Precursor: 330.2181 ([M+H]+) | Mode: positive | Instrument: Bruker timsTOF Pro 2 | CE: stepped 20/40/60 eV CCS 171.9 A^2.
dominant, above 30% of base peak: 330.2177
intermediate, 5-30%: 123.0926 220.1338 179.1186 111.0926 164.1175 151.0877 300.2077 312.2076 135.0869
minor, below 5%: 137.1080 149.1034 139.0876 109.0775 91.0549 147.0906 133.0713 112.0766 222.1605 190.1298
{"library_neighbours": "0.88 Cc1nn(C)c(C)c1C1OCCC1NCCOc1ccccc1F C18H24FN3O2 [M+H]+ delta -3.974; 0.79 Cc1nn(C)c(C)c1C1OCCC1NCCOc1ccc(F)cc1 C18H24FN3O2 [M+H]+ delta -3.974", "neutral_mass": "329.2103", "candidate_formulas": "C10H29FN7O2P (+1.2 ppm), C19H27N3O2 (+1.5 ppm), C14H28ClN7 (+4.1 ppm), C12H24FN9O (+6.2 ppm); 19 CHNOPSFCl formulas within 10 ppm", "formula": "C19H27N3O2", "fragments": "312.2076 C19H26N3O+, 300.2077 C18H26N3O+, 220.1338 C13H18NO2+, 179.1186 C10H15N2O+, 164.1175 C9H14N3+, 151.0877 C8H11N2O+, 123.0926 C7H11N2+, 111.0926 C6H11N2+", "smiles": "Cc1cccc(OCCNC2CCOC2c2c(C)nn(C)c2C)c1"}
